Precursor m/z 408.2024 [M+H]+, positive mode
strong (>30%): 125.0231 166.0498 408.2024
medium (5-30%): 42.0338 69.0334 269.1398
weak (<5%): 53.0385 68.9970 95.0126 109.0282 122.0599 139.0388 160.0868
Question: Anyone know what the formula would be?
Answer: C22H25N5O3
Question: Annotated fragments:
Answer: 269.1398 C15H17N4O+; 166.0498 C8H8NO3+; 42.0338 C2H4N+
Question: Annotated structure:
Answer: COc1cc(=O)n(C)cc1C(=O)N1CC2CN(c3nc4ccccc4n3C)CC2C1
Question: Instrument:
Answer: Orbitrap ID-X, MSn scans merged into one pseudo-MS2
Question: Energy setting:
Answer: merged NCE 20/40/45/60
